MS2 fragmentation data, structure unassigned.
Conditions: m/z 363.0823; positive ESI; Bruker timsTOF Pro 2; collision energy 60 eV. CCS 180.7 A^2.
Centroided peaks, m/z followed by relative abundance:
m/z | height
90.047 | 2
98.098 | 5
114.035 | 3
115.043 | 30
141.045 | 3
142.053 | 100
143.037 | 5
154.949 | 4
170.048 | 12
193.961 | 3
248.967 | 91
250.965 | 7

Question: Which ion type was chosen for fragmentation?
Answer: [M+H]+
Question: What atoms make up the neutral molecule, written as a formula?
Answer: C16H19BrN4O
Question: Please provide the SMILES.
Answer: C1CC(N)CC(C)N1C(=O)c1ccn(-c2cccc(Br)c2)n1
Question: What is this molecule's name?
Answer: 1-[1-(3-bromophenyl)-1H-pyrazole-3-carbonyl]-2-methylpiperidin-4-amine
